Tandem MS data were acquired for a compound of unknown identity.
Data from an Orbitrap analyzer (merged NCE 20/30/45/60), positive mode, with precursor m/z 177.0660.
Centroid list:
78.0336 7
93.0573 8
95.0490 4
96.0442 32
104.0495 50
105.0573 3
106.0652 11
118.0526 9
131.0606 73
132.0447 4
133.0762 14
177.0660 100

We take [M+H]+, so the intact neutral weighs 177.0660 - 1.0073 = 176.0587 Da.
Within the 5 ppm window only C9H8N2O2 is returned (error +0.8 ppm, RDBE 7).
Which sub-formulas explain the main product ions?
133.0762 C8H9N2+, loss of carbon dioxide (CO2)
131.0606 C8H7N2+, loss of formic acid (or H2O + CO) (CH2O2)
118.0526 C7H6N2+, loss of C2H3O2
Assigned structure O=C(O)Cc1cnn2ccccc12; molecular formula C9H8N2O2.
